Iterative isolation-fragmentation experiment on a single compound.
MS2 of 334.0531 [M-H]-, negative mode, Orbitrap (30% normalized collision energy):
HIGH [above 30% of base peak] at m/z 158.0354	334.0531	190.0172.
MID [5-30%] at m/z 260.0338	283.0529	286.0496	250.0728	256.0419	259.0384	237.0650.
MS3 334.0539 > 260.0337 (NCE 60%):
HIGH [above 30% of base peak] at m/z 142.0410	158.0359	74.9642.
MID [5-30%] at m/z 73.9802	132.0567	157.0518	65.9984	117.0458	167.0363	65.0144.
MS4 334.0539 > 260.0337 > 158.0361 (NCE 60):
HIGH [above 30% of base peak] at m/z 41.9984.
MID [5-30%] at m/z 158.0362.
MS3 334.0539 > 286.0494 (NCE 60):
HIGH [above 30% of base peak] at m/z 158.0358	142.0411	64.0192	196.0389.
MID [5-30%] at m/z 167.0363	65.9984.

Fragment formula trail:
C14H13ClN5OS- -(C3H6S)-> C11H7ClN5O-
C14H13ClN5OS- -(CH4S)-> C13H9ClN5O-
{"formula": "C14H14ClN5OS", "smiles": "c1nn(-c2nc3ccccc3[nH]2)c(=O)c(Cl)c1NCCSC"}
